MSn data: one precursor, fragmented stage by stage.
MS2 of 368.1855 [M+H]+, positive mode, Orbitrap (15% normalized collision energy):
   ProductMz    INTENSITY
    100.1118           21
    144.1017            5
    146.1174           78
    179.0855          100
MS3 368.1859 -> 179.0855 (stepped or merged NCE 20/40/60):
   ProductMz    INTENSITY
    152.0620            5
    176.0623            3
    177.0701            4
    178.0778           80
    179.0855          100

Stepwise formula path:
C22H26NO4+ -(C8H15NO4)-> C14H11+
Formula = C22H25NO4
Name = Fmoc-N-Me-Ile-OH
Smiles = C(C)(CC)C(C(=O)O)N(C)C(=O)OCC1c2ccccc2-c2ccccc21
